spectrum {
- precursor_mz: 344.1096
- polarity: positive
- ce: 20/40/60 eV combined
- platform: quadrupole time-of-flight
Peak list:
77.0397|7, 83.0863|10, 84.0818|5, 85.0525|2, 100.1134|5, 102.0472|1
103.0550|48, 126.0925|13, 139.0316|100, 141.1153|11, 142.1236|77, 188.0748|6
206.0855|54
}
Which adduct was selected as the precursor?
[M+H]+
Write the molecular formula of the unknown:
C16H22ClNO3S
What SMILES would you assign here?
CC(c1ccc(Cl)cc1)S(=O)(=O)CC(=O)N1CCCC1(C)C
